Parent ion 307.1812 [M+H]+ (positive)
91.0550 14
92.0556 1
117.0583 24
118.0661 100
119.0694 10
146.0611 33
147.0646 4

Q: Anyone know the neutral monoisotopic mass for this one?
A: 306.1732
Q: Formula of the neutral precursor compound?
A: C20H22N2O
Q: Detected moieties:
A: amide, benzene ring, pyridine, pyrrolidine
Q: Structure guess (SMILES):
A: O=C(N1CCC(Cc2ccccc2)C1)C1(c2ccccn2)CC1
Q: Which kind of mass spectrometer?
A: Bruker timsTOF Pro 2
Q: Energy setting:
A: 40 eV
Q: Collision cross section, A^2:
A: 173.6
